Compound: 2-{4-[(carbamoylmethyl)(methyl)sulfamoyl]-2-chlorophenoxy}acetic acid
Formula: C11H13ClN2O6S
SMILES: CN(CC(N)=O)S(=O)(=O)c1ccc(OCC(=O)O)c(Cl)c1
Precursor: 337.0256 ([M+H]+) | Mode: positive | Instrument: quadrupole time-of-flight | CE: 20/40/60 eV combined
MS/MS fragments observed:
77.0393 ; intensité 7 <C6H5+>
99.0000 ; intensité 8 <C5H4Cl+>
107.0136 ; intensité 14
111.0004 ; intensité 23
114.9950 ; intensité 20
125.9875 ; intensité 10
138.9950 ; intensité 19 <C7H4ClO+>
140.9746 ; intensité 7
142.9900 ; intensité 79
154.9905 ; intensité 9
185.0005 ; intensité 24 <C8H6ClO3+>
200.9952 ; intensité 12
213.0057 ; intensité 23
248.9622 ; intensité 91 <C8H6ClO5S+>
292.0041 ; intensité 100 <C10H11ClNO5S+>
Ion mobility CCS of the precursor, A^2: 170.2
